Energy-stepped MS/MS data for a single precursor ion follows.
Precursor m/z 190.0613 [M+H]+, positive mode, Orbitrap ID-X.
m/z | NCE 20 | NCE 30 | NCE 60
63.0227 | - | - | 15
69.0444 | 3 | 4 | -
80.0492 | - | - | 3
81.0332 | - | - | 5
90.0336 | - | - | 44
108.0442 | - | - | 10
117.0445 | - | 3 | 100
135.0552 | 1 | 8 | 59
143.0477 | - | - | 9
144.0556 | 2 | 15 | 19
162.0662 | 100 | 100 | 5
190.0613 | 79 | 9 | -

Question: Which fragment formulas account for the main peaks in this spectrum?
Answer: 162.0662 C8H8N3O+; 144.0556 C8H6N3+; 90.0336 C6H4N+; 63.0227 C5H3+
Question: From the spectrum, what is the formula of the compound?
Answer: C9H7N3O2
Question: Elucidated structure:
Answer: O=C(O)c1cccc(-n2cccn2)n1
Question: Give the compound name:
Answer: 6-(1H-pyrazol-1-yl)pyridine-2-carboxylic acid
